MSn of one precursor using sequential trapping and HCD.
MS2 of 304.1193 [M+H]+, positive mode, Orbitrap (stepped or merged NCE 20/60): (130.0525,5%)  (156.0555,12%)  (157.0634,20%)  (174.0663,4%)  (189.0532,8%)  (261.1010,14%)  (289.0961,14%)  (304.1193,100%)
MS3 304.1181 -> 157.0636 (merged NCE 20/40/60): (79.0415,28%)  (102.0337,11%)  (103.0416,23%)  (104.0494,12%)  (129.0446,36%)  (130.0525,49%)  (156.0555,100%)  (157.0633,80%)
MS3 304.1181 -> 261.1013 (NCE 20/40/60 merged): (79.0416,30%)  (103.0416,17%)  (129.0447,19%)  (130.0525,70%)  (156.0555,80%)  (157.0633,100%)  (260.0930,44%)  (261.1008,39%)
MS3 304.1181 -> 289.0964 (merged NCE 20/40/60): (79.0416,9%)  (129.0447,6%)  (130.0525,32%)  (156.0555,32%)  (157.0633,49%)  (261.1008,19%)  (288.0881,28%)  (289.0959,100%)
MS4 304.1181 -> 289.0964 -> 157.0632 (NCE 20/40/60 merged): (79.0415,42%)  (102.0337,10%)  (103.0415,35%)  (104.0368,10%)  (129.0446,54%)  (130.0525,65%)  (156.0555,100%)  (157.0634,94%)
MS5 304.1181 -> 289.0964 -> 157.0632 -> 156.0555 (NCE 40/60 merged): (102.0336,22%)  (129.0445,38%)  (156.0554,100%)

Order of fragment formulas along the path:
C17H14N5O+ -(CH3)-> C16H11N5O+
Composition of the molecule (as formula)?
C17H13N5O
What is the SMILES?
COc1ccc(-c2nc3nccc(-c4cccnc4)n3n2)cc1
